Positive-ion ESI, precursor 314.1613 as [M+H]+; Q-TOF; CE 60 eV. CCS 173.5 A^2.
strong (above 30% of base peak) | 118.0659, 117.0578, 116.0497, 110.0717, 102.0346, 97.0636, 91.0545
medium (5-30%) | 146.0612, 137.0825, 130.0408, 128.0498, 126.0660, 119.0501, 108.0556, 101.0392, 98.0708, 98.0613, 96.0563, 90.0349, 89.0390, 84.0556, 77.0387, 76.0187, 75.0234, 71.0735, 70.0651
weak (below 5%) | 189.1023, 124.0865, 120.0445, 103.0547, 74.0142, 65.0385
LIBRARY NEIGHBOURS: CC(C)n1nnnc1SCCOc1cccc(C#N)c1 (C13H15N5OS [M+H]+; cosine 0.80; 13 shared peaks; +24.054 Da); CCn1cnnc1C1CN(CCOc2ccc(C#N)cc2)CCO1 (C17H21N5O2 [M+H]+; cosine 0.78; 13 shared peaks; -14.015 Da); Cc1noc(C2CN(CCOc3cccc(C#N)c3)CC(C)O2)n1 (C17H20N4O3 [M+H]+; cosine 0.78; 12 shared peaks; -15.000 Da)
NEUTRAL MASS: 313.1539
CANDIDATE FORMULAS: C16H19N5O2 (+0.5 ppm), C12H24FNO7 (+1.1 ppm), C15H24ClN3O2 (-5.4 ppm), C13H25F2NO3S (+5.4 ppm), C10H21F2N5O4 (-6.8 ppm); 25 CHNOPSFCl formulas within 10 ppm
FORMULA: C16H19N5O2
SMILES: Cc1n[nH]c(C2CN(CCOc3cccc(C#N)c3)CCO2)n1
NAME: 3-{2-[2-(3-methyl-1H-1,2,4-triazol-5-yl)morpholin-4-yl]ethoxy}benzonitrile
